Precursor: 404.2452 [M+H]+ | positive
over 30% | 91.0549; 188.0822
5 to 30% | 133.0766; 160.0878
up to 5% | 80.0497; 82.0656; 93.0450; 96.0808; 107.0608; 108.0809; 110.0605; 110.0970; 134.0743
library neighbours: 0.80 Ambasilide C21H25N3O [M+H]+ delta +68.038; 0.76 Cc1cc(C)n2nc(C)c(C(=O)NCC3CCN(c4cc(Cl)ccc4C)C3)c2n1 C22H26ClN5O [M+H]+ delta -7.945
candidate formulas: C16H31ClFN9 (+1.1 ppm), C24H29N5O (+1.8 ppm), C13H32ClF2N9O (-1.8 ppm); 47 CHNOPSFCl formulas within 10 ppm
formula: C24H29N5O
fragments: 188.0822 C10H10N3O+, 160.0878 C9H10N3+, 133.0766 C8H9N2+, 110.0970 C7H12N+, 91.0549 C7H7+
diagnostic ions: 91.0549 = benzyl/tropylium
smiles: Cc1cc(C)n2nc(C)c(C(=O)N3CCC4(CCN(Cc5ccccc5)C4)C3)c2n1
name: 2-benzyl-7-{2,5,7-trimethylpyrazolo[1,5-a]pyrimidine-3-carbonyl}-2,7-diazaspiro[4.4]nonane
instrument: Bruker timsTOF Pro 2
collision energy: 60 eV
ccs: 201.0
